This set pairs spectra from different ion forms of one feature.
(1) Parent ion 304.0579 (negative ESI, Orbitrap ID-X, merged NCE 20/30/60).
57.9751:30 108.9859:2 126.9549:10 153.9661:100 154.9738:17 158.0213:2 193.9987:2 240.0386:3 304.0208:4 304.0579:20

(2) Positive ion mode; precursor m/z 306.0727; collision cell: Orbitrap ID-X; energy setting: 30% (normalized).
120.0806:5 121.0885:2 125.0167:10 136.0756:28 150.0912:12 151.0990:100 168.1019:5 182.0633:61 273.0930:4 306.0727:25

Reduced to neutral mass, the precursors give 305.0652 from 304.0579 as [M-H]-; 305.0654 from 306.0727 as [M+H]+.
Empirical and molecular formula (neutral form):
C14H15N3OS2
Major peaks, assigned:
from the [M+H]+ precursor, 182.0633 C9H12NOS+; 151.0990 C9H13NO+; 150.0912 C9H12NO+; 136.0756 C8H10NO+; 125.0167 C5H5N2S+
Proposed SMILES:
COc1c(C)cnc(CSc2nc3sccc3[nH]2)c1C
